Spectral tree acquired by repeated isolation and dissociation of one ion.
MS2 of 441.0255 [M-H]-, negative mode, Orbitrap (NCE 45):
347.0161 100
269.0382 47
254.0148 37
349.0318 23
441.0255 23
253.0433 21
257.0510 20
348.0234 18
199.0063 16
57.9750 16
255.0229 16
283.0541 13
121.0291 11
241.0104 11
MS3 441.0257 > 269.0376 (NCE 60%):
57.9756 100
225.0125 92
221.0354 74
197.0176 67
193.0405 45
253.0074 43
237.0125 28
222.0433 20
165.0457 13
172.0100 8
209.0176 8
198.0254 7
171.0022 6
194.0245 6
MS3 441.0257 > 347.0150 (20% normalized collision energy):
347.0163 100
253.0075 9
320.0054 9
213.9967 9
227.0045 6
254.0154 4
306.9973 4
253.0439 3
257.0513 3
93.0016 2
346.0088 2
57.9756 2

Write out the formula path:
C17H17N2O6S3- -(C2H6O2S)-> C15H11N2O4S2-
FORMULA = C17H18N2O6S3
SMILES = CCS(=O)(=O)c1nc2ccc(NS(=O)(=O)c3cc(OC)ccc3OC)cc2s1
NAME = N-[2-(ETHANESULFONYL)-1,3-BENZOTHIAZOL-6-YL]-2,5-DIMETHOXYBENZENE-1-SULFONAMIDE
